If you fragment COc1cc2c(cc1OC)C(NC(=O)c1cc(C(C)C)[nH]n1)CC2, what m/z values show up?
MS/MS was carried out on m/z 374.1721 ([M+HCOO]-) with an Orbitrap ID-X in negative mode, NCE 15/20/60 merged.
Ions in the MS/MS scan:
328.1665 100 C18H22N3O3-
176.0710 6 C10H10NO2-
162.0552 3 C9H8NO2-
161.0475 2 C9H7NO2-
109.0765 17 C6H9N2-
81.0452 3
44.9976 8
